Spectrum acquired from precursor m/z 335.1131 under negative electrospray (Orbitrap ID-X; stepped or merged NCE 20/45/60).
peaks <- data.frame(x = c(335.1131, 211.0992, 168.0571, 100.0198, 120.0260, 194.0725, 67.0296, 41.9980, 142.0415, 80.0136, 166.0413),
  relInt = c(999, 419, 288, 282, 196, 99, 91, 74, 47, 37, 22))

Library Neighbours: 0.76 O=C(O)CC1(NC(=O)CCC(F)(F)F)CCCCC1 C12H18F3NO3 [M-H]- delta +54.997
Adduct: [M-H]-
Neutral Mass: 336.1209
Formula: C13H16F4N4O2
Precursor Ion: C13H15F4N4O2-
Fragments: 41.9980 CNO-
Rdbe: 6
Smiles: Cc1nc(N2CCN(C(=O)CCC(F)(F)F)CC2)[nH]c(=O)c1F
